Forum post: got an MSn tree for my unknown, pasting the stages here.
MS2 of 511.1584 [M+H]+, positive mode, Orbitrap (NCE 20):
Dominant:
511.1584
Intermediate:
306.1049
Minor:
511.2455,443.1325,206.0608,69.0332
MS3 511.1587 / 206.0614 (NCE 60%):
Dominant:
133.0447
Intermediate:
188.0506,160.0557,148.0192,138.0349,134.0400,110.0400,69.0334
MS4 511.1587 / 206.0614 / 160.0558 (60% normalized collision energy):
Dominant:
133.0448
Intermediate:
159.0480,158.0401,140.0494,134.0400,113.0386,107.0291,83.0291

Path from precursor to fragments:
C26H22F3N4O4+, minus C15H13F2N3O2 gives C11H9FNO2+, minus CH2O2 gives C10H7FN+
{"formula": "C26H21F3N4O4", "smiles": "O=C(Nc1cc(Oc2cc(F)c(NC(=O)C3(C(=O)Nc4ccc(F)cc4)CC3)cc2F)ccn1)C1CC1", "name": "Altiratinib"}
